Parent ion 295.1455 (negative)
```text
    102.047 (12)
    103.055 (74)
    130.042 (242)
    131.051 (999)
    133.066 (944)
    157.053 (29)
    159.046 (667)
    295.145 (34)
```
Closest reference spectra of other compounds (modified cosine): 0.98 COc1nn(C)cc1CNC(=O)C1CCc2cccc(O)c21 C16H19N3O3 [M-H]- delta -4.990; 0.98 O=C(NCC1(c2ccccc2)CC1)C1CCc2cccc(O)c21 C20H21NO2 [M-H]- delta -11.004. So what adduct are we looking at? [M-H]-. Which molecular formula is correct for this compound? C18H20N2O2. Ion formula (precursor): C18H19N2O2-. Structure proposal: O=C(NCCCc1cccnc1)C1CCc2cccc(O)c21. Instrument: Bruker timsTOF Pro 2. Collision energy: 40 eV. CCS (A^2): 170.0.
